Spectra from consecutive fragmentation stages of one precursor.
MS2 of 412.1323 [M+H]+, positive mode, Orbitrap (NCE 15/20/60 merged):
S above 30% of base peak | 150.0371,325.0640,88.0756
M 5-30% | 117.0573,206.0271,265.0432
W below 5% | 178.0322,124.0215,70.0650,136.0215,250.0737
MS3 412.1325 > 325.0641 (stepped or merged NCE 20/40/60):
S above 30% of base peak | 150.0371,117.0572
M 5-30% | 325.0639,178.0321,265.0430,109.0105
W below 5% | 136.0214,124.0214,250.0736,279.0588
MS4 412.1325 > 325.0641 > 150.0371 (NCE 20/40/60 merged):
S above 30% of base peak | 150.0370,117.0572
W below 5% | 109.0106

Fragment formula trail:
C21H22N3O4S+ -(C4H9NO)-> C17H13N2O3S+ -(C9H5NO3)-> C8H8NS+
{"formula": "C21H21N3O4S", "smiles": "O=C(CN1C(=O)CSc2ccccc21)Nc1ccccc1C(=O)N1CCOCC1"}
